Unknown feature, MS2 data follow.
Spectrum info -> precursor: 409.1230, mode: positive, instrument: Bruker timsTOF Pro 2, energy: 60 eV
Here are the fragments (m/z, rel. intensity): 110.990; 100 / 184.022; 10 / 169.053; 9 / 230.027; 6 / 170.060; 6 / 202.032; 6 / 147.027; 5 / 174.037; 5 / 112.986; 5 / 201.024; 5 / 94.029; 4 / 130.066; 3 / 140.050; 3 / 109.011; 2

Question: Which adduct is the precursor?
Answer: [M+H]+
Question: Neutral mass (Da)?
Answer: 408.1144
Question: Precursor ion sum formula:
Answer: C22H21N2O4S+
Question: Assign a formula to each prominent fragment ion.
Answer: 230.027 C12H8NO2S+; 184.022 C11H6NS+; 110.990 C5H3OS+
Question: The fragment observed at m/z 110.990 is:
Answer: C5H3OS+
Question: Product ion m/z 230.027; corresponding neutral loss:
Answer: C10H13NO2
Question: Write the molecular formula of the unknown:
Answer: C22H20N2O4S
Question: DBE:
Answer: 14
Question: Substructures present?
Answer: ester, amide, methoxy, benzene ring, thiophene
Question: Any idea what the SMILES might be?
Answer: COC(=O)C(Cc1ccccc1)NC(=O)c1cccc(NC(=O)c2cccs2)c1
